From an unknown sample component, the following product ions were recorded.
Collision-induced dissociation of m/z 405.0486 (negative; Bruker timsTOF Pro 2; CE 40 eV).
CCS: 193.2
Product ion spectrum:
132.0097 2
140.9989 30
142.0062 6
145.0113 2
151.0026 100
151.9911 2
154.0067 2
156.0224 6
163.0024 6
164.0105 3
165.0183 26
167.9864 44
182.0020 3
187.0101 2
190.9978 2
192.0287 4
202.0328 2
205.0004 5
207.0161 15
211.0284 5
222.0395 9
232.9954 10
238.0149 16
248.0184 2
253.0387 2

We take [M-H]-, so the intact neutral weighs 405.0486 + 1.0073 = 406.0559 Da.
Considering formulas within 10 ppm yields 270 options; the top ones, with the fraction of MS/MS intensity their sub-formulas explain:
C16H11FN4O8 -0.5 ppm, 100%
C12H10N10O5S +0.6 ppm, 100%
C19H16ClFN2O3S +1.1 ppm, 100%
Both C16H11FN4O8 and C19H16ClFN2O3S rationalize the MS/MS pattern to the same extent, and the correct formula is C19H16ClFN2O3S (+1.1 ppm, RDBE 12).
Main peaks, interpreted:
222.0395 C11H9FNOS-, loss of C8H6ClNO2
211.0284 C9H8ClN2O2-, loss of C10H7FOS
192.0287 C10H7FNS-, loss of C9H8ClNO3
163.0024 C9H4FS-, loss of C10H11ClN2O3
156.0224 C7H7ClNO-, loss of C12H8FNO2S
151.0026 C8H4FS-, loss of C11H11ClN2O3
142.0062 C6H5ClNO-, loss of C13H10FNO2S
Suggested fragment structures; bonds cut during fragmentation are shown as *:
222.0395 *CN(C)C(=O)c1cc2c(F)cccc2s1
156.0224 *Nc1cc(Cl)ccc1OC
151.0026 *c1cc2c(F)cccc2s1
142.0062 *Nc1cc(Cl)ccc1O*
What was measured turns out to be COc1ccc(Cl)cc1NC(=O)CN(C)C(=O)c1cc2c(F)cccc2s1, i.e. C19H16ClFN2O3S.
